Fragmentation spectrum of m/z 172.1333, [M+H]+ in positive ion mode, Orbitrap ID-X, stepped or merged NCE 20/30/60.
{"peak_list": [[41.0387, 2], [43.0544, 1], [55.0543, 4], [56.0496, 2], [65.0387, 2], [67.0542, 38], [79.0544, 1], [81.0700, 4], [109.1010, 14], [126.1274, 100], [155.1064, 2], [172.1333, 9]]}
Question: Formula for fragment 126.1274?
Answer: C8H16N+
Question: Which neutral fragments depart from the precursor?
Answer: CH2O2 (formic acid (or H2O + CO)) to 126.1274
Question: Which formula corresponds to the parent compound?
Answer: C9H17NO2
Question: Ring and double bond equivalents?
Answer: 2
Question: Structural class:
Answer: Carboxylic acids and derivatives
Question: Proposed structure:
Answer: CCC1CCC(N)(C(=O)O)CC1
Question: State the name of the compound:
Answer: 1-Amino-4-ethylcyclohexanecarboxylic acid
